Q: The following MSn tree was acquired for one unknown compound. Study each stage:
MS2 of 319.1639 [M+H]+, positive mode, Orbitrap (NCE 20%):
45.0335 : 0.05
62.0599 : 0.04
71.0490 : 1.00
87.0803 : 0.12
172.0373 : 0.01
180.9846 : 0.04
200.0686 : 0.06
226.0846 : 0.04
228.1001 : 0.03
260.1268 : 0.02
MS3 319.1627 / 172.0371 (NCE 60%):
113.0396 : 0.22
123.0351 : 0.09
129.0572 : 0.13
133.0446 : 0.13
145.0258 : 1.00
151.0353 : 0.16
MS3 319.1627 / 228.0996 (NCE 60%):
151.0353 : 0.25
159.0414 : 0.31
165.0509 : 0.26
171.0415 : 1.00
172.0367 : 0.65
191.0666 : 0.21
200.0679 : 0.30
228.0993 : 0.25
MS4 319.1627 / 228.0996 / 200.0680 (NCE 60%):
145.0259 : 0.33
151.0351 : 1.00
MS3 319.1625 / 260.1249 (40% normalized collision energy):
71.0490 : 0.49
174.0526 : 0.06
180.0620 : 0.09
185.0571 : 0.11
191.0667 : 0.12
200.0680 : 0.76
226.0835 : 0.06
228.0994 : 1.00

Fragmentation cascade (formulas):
C15H22F3N2O2+, minus C7H17NO2 gives C8H5F3N+
C15H22F3N2O2+, minus C3H9NO2 gives C12H13F3N+, minus C2H4 gives C10H9F3N+
C15H22F3N2O2+, minus C2H5NO gives C13H17F3NO+
State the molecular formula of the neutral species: C15H21F3N2O2. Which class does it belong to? Benzene and substituted derivatives / Trifluoromethylbenzenes. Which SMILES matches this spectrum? c1cc(C(F)(F)F)ccc1C(CCCCOC)=NOCCN. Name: fluvoxamine.
